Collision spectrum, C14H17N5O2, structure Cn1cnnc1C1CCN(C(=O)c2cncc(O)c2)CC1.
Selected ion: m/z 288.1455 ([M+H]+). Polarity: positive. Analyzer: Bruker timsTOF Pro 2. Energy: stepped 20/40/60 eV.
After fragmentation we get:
  [288.146,1000]
  [94.029,495]
  [122.024,290]
  [167.130,261]
  [165.114,87]
  [82.066,85]
  [84.057,49]
  [150.103,45]
  [76.019,32]
